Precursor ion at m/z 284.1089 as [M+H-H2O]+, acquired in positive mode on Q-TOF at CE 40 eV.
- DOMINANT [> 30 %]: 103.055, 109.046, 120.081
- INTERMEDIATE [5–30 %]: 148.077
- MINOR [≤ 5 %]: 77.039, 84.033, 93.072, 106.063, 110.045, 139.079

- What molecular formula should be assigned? C17H16FNO3
- Loss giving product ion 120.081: C9H5FO2
- SMILES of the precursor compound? c1cccc(CC(=O)NCC(C(=O)O)c2ccccc2)c1F
